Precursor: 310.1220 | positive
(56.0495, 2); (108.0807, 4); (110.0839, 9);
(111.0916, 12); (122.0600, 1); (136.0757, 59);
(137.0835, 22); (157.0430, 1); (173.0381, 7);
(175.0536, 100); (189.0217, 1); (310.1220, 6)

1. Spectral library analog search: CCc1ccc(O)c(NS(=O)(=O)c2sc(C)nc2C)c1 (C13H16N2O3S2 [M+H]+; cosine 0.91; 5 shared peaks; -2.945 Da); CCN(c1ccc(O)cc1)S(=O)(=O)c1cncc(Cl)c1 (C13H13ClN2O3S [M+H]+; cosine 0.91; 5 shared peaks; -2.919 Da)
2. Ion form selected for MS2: [M+H]+
3. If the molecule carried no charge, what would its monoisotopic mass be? 309.1147
4. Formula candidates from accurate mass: C14H19N3O3S (0.0 ppm), C14H16F5NO (-1.6 ppm), C9H20ClN7OS (+2.8 ppm), C14H17ClFN5 (-3.0 ppm), C8H20N7O2PS (+3.4 ppm); 17 CHNOPSFCl formulas within 5 ppm
5. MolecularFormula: C14H19N3O3S
6. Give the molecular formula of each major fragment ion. 175.0536 C6H11N2O2S+, 173.0381 C6H9N2O2S+, 137.0835 C8H11NO+, 136.0757 C8H10NO+, 111.0916 C6H11N2+, 110.0839 C6H10N2+, 108.0807 C7H10N+
7. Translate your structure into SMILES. CCc1ccc(O)c(NS(=O)(=O)c2c(C)nn(C)c2C)c1
8. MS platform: Orbitrap ID-X
9. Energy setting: NCE 30%
